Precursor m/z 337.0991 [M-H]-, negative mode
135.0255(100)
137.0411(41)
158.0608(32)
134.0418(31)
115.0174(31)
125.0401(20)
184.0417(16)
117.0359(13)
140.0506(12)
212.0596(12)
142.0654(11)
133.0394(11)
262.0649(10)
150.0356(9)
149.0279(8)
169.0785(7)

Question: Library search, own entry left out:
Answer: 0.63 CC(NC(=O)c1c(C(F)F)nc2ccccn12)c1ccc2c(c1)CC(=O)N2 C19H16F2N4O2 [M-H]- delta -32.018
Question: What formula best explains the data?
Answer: C19H15FN2O3
Question: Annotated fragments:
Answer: 212.0596 C12H8N2O2-, 158.0608 C10H8NO-, 140.0506 C10H6N-, 137.0411 C8H6FO-, 135.0255 C8H4FO-, 134.0418 C8H5FN-, 125.0401 C10H5-, 115.0174 C8H3O-
Question: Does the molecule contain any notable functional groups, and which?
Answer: amide, benzene ring, furan, aryl fluoride
Question: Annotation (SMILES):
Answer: NC(=O)C1Cc2ccccc2CN1C(=O)c1cc2cc(F)ccc2o1
Question: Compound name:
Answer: (3S)-2-(5-fluoro-1-benzofuran-2-carbonyl)-1,2,3,4-tetrahydroisoquinoline-3-carboxamide
Question: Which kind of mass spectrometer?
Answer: Bruker timsTOF Pro 2
Question: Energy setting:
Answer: 60 eV
Question: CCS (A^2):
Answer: 178.7
